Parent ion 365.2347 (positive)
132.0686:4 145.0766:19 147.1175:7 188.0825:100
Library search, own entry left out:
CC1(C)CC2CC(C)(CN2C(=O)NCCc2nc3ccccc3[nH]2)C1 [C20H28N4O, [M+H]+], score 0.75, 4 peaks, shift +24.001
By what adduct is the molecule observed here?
[M+H]+
Candidate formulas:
C12H29FN10S (-2.0 ppm), C22H28N4O (+3.1 ppm), C14H32N6O3S (+4.8 ppm), C19H32N4OS (-6.2 ppm), C16H33FN4O2S (-9.3 ppm); 28 CHNOPSFCl formulas within 10 ppm
Formula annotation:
C22H28N4O
Formula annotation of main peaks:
188.0825 C10H10N3O+, 147.1175 C11H15+, 145.0766 C9H9N2+, 132.0686 C8H8N2+
Structural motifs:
urea; benzene ring; pyridine; imidazole
Report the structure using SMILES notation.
CN(Cc1ccc(C(C)(C)C)cc1)C(=O)NCCc1cn2ccccc2n1
Instrument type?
Bruker timsTOF Pro 2
Which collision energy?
40 eV
CCS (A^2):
195.2
